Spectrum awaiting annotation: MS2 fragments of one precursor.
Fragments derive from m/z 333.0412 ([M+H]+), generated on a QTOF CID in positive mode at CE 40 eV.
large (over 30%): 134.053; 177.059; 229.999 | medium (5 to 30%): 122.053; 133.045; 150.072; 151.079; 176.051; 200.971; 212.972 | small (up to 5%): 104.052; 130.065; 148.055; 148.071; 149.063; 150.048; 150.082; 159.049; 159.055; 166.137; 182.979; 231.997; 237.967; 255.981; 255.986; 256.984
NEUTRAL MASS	332.0336
PRECURSOR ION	C13H16BrF2N2O+
FRAGMENTS	200.971 C8H7BrF+, 177.059 C10H8FNO+, 134.053 C9H7F+
FORMULA	C13H15BrF2N2O
RDBE	6
GROUPS	urea; benzene ring; aryl fluoride; aryl bromide
SMILES	O=C(NCCCF)N1CCc2c(Br)ccc(F)c2C1
